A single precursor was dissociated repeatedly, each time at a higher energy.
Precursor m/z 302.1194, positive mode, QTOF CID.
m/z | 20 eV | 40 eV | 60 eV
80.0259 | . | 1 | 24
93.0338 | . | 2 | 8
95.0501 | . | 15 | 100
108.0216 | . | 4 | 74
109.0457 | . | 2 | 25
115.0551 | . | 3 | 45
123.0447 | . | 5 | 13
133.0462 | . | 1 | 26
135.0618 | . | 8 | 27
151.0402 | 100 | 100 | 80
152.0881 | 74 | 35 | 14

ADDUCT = [M+H]+
FORMULA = C17H16FNO3
SMILES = COc1ccc(C(=O)NC2(c3cccc(F)c3)CC2)c(O)c1
NAME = N-[1-(3-fluorophenyl)cyclopropyl]-2-hydroxy-4-methoxybenzamide
